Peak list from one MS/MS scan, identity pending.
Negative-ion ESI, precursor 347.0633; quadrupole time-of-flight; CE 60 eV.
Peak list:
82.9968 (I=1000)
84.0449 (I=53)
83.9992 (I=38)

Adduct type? [M-H]-
Determine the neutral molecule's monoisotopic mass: 348.0699
Determine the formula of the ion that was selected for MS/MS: C17H16ClN2O2S-
Key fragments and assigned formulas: 84.0449 C4H6NO-; 82.9968 C4H3S-
What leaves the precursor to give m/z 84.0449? C13H10ClNOS
Give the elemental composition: C17H17ClN2O2S
Candidate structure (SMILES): c1(Cl)ccc(C(NC(=O)CN2CCCC2=O)c2cccs2)cc1
